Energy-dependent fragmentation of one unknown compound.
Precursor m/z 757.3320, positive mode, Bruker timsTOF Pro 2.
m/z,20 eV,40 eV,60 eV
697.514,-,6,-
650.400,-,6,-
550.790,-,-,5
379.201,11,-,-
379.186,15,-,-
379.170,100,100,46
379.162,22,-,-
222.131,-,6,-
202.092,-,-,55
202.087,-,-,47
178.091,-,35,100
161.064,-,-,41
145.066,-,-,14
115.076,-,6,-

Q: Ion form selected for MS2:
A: [2M+H]+
Q: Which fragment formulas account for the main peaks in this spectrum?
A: 202.087 C12H12NO2+, 178.091 C7H16NO2S+, 161.064 C7H13O2S+, 145.066 C10H9O+
Q: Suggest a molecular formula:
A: C19H26N2O4S
Q: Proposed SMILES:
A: CS(=O)(=O)C1CCC(NC(=O)N2CC=C(c3ccc(O)cc3)CC2)CC1
